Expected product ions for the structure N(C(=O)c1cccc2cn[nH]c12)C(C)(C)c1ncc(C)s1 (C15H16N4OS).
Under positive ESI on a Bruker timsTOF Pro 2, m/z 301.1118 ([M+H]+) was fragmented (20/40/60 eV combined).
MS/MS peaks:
productMz = np.array([140.054,145.040,73.011,100.022,117.045,90.034,162.067])
abundance = np.array([999,171,75,43,37,36,31])
assignment = ["C7H10NS+","C8H5N2O+","","C4H6NS+","C7H5N2+","","C8H8N3O+"]
CCS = 168.5
